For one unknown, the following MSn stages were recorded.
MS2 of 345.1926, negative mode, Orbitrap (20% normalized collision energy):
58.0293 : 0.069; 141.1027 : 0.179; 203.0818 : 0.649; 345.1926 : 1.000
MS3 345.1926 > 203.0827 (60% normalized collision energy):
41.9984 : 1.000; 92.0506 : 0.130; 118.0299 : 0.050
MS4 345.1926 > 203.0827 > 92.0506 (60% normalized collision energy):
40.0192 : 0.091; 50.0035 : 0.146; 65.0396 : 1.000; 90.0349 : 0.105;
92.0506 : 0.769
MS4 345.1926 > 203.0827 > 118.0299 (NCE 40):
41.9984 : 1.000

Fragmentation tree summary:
C18H25N4O3- -(C7H14N2O)-> C11H11N2O2- -(C5H5NO2)-> C6H6N-
C18H25N4O3- -(C7H14N2O)-> C11H11N2O2- -(C4H7NO)-> C7H4NO-
adduct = [M-H]-
formula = C18H26N4O3
smiles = N1(C(C)=O)CCCN(C(=O)Nc2ccc(C(=O)NC(C)C)cc2)CC1
